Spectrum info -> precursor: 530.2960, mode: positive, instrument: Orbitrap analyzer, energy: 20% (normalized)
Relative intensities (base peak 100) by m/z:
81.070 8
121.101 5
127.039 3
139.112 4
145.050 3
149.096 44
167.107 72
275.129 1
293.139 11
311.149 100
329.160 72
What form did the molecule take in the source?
[M+NH4]+
Neutral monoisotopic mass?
512.2621
Which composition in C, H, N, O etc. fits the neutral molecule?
C26H40O10
Determine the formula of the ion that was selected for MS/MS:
C26H44NO10+
Main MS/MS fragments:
329.160 C16H25O7+, 311.149 C16H23O6+, 167.107 C10H15O2+
What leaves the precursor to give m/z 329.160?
C10H19NO3
Superclass/class:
Lipids and lipid-like molecules / Saccharolipids
Identify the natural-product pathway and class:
Terpenoids > Sesquiterpenoids
Q: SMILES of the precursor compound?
CC(C)(O)C1CC=C(C(=O)OCC2OC(OC(=O)C3=CCC(C(C)(C)O)CC3)C(O)C(O)C2O)CC1
Identify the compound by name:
Cuniloside B
Most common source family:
Myrtaceae
